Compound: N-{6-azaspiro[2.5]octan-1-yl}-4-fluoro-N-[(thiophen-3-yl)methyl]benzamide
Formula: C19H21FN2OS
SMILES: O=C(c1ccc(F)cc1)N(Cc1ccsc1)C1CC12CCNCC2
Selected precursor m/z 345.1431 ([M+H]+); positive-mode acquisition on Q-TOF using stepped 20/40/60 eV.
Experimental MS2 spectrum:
  345.144:79 = C19H22FN2OS+
  248.054:2 = C13H11FNOS+
  123.024:34 = C7H4FO+
  110.097:5 = C7H12N+
  108.081:6 = C7H10N+
  97.011:100 = C5H5S+
  95.029:14 = C6H4F+
Collision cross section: 182.7
